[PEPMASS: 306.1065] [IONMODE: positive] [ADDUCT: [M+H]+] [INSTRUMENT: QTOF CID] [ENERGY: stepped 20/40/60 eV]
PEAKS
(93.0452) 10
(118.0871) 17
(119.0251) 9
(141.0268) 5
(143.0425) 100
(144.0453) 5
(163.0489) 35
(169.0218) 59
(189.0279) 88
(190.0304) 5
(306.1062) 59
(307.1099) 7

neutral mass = 305.0987
precursor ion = C12H15F3N3O3+
formula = C12H14F3N3O3
smiles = C(=O)(Nc1ccc(C(F)(F)F)nc1)NC1(CO)CCOC1
